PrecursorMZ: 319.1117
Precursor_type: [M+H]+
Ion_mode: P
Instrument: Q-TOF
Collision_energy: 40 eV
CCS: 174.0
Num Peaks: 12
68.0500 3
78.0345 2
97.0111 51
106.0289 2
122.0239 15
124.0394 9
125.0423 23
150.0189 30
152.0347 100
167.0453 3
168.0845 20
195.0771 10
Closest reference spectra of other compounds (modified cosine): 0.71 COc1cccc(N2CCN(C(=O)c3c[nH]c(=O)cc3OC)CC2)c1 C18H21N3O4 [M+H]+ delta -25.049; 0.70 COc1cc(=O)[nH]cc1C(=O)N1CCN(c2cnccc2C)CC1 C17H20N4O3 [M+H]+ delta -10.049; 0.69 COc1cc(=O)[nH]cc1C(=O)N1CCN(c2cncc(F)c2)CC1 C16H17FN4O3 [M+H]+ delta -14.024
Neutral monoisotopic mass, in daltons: 318.1038
Q: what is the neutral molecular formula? C16H18N2O3S
Note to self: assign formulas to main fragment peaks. 152.0347 C7H6NO3+, 150.0189 C7H4NO3+, 97.0111 C5H5S+
Unsaturation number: 9
Present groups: carboxylic acid; amide; pyridine; thiophene
Structure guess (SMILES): C(=O)(c1cncc(C(=O)O)c1)N(CC)C(C)Cc1ccsc1
